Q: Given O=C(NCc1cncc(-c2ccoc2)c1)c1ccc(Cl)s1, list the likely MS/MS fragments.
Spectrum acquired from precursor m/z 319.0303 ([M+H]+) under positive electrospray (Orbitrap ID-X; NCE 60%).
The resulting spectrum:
103.054 13
130.065 22 C9H8N+
144.951 100 C5H2ClOS+
158.060 27 C10H8NO+
159.068 6
173.071 6 C10H9N2O+
201.066 5 C11H9N2O2+
